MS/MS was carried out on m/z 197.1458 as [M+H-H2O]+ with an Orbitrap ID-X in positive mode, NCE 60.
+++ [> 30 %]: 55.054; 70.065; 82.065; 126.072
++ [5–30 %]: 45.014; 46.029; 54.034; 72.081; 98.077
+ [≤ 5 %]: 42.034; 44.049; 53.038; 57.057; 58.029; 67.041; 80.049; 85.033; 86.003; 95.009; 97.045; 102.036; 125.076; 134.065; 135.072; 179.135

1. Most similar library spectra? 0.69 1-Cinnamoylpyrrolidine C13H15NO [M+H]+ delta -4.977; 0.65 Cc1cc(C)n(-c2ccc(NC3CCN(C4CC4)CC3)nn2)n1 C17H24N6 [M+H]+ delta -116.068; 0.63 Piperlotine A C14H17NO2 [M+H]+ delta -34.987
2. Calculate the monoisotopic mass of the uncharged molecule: 214.1489
3. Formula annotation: C9H19BN2O3
4. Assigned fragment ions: 126.072 C5H9BNO2+; 98.077 C4H9BNO+; 82.065 C5H8N+; 72.081 C4H10N+; 70.065 C4H8N+; 55.054 C4H7+; 54.034 C3H4N+; 45.014 BH2O2+
5. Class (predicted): Amino acids, peptides, and analogues
6. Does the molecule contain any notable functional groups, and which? amide, primary amine, pyrrolidine
7. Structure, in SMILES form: CC(C)C(N)C(=O)N1CCCC1B(O)O
8. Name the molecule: Talabostat
